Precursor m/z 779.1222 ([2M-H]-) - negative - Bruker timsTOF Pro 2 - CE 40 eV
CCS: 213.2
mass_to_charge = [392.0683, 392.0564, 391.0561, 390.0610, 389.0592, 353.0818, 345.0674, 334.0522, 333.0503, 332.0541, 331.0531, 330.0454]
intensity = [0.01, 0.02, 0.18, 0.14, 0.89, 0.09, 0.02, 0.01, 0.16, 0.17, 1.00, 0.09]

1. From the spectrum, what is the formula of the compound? C15H19ClN2O6S
